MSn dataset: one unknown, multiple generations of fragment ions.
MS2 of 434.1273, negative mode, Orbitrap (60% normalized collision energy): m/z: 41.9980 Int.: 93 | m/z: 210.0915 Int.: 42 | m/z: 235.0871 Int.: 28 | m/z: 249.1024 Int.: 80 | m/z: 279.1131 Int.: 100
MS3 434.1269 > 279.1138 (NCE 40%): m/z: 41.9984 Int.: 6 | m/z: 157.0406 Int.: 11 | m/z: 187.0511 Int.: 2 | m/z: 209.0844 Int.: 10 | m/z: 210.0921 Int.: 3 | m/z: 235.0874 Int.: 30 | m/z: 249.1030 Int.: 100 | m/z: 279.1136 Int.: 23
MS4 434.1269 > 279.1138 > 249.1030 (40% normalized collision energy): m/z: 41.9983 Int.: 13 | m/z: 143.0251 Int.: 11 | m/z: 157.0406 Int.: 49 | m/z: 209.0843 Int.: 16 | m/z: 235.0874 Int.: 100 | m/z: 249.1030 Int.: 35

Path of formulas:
C24H21ClN3O3- -(C7H6ClNO)-> C17H15N2O2- -(CH2O)-> C16H13N2O-
1. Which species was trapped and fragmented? [M-H]-
2. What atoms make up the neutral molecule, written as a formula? C24H22ClN3O3
3. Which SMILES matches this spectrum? Cc1ccc(C(=O)Nc2ccc(C(=O)NCCNC(=O)c3ccccc3Cl)cc2)cc1
